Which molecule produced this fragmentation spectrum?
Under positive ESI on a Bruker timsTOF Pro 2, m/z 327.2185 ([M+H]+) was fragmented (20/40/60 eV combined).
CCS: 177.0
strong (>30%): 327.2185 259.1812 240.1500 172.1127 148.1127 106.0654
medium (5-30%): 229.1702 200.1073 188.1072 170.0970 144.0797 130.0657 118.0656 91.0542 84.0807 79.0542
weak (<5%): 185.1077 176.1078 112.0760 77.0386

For [M+H]+ the neutral molecule weighs 327.2185 - 1.0073 = 326.2112.
There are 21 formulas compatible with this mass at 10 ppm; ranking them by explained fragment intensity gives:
C19H26N4O +1.7 ppm, 99%
C12H23FN10 +6.5 ppm, 94%
C9H24F2N10O +2.9 ppm, 72%
C17H31N2O2P -3.3 ppm, 57%
Most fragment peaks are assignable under C19H26N4O, so it is kept (+1.7 ppm, RDBE 9).
Main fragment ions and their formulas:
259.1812 C16H23N2O+, loss of C3H4N2
240.1500 C15H18N3+, loss of C4H9NO
172.1127 C12H14N+, loss of C7H13N3O
148.1127 C10H14N+, loss of C9H13N3O
106.0654 C7H8N+, loss of C12H19N3O
Structural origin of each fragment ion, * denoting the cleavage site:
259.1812 *CC1CCCN1C(C(=O)NC(C)C)c1ccccc1
240.1500 *C(c1ccccc1)N1CCCC1Cn1cccn1
172.1127 *CC1CCCN1C(*)c1ccccc1
Record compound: 2-phenyl-N-(propan-2-yl)-2-{2-[(1H-pyrazol-1-yl)methyl]pyrrolidin-1-yl}acetamide [C19H26N4O] CC(C)NC(=O)C(c1ccccc1)N1CCCC1Cn1cccn1
